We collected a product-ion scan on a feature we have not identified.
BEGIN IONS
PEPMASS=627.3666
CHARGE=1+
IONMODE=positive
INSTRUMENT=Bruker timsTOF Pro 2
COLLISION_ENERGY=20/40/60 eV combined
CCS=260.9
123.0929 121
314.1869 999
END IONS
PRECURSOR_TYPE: [2M+H]+. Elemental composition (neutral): C18H23N3O2. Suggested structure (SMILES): COc1ccc2c(c1)CCCN2C(=O)Cc1c(C)nn(C)c1C.
